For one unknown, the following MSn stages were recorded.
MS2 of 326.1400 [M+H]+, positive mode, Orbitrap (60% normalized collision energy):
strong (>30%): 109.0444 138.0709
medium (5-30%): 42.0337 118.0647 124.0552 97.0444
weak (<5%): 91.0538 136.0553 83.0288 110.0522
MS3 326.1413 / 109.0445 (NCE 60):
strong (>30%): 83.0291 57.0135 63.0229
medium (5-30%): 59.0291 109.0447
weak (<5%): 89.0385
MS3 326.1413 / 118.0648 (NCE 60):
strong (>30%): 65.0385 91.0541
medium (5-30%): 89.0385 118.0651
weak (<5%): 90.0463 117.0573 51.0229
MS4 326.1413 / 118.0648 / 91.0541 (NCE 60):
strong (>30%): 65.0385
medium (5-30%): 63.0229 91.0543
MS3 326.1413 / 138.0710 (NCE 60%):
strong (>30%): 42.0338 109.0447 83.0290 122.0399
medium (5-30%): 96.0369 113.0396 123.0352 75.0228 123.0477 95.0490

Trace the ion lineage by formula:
C17H17FN5O+, minus C10H11N5O gives C7H6F+
C17H17FN5O+, minus C9H9FN4O gives C8H8N+, minus CHN gives C7H7+
C17H17FN5O+, minus C9H8N4O gives C8H9FN+
Q: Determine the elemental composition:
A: C17H16FN5O
Q: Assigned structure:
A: Cc1ccc(-c2nnn(CC(=O)N(C)c3ccc(F)cc3)n2)cc1
